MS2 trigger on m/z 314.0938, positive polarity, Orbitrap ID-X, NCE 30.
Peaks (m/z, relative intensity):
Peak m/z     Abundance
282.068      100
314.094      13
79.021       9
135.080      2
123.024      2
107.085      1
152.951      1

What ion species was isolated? [M+H]+
Which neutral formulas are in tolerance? C16H12FN3O3 (+0.8 ppm), C9H18ClFN5O2P (-1.7 ppm), C11H13ClFN7O (+3.5 ppm), C14H17FNO4P (-4.5 ppm); 27 CHNOPSFCl formulas within 5 ppm
Formula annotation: C16H12FN3O3
Precursor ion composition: C16H13FN3O3+
For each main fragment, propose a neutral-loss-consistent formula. 282.068 C15H9FN3O2+
Which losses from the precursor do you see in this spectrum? CH4O (methanol) to 282.068
What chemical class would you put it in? Benzophenones
What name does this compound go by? Flubendazole
In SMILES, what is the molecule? COC(=O)Nc1nc2ccc(C(=O)c3ccc(F)cc3)cc2[nH]1
